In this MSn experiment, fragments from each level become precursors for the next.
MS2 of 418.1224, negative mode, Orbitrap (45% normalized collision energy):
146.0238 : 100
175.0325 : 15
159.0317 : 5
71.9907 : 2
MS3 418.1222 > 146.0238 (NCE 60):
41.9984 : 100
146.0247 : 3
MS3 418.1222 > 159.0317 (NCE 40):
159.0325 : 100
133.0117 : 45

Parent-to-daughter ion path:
C23H20N3O3S- -(C15H16N2OS)-> C8H4NO2-
C23H20N3O3S- -(C14H15N2OS)-> C9H5NO2-
What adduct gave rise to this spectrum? [M-H]-. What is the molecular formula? C23H21N3O3S. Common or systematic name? 2-(1,3-dioxo-1,3-dihydro-2H-isoindol-2-yl)-4-methyl-N-(4-phenyl-1,3-thiazol-2-yl)pentanamide. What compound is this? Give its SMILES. CC(C)CC(C(=O)Nc1nc(-c2ccccc2)cs1)N1C(=O)c2ccccc2C1=O.
